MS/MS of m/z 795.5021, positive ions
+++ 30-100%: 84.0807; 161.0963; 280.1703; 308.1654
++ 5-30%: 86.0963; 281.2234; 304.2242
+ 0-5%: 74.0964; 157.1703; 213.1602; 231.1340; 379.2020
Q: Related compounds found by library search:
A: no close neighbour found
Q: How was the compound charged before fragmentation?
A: [M+H]+
Q: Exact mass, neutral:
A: 794.4942
Q: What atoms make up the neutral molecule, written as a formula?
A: C43H66N6O8
Q: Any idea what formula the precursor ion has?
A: C43H67N6O8+
Q: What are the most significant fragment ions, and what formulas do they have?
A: 308.1654 C20H22NO2+, 280.1703 C19H22NO+, 161.0963 C11H13O+
Q: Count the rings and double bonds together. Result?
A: 14
Q: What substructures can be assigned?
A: ester; amide; alcohol; methoxy; tertiary amine; benzene ring
Q: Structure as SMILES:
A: CCN(CC)CCCCC(NC(=O)C(CC(C)C)NC(=O)C(C)NC(=O)C(Cc1ccccc1)NC(=O)c1ccc(C(C)(C)C)cc1)C(=O)NC(CO)C(=O)OC
Q: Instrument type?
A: Orbitrap ID-X
Q: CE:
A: NCE 45%
